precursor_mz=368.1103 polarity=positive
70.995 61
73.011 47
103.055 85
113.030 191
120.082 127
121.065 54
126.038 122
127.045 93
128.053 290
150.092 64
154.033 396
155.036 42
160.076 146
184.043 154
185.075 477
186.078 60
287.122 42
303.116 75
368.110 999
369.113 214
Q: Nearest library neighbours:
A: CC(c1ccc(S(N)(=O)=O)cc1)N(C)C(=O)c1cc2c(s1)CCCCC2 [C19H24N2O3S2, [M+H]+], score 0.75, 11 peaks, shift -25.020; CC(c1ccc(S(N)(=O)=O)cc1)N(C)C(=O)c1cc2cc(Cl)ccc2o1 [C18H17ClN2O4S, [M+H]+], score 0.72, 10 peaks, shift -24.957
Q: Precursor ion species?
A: [M+H]+
Q: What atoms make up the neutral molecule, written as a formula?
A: C16H21N3O3S2
Q: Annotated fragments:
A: 185.075 C8H13N2OS+; 184.043 C8H10NO2S+; 154.033 C7H8NOS+; 128.053 C6H10NS+; 113.030 C5H7NS+
Q: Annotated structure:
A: CCc1nc(C)c(C(=O)N(C)C(C)c2ccc(S(N)(=O)=O)cc2)s1
Q: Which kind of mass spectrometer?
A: Bruker timsTOF Pro 2
Q: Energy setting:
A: stepped 20/40/60 eV
Q: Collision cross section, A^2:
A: 174.7
